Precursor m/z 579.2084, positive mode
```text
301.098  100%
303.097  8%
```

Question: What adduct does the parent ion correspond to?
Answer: [2M+Na]+
Question: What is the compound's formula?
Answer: C14H18N2O2S
Question: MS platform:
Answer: Bruker timsTOF Pro 2
Question: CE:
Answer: 20 eV
Question: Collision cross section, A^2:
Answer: 245.1
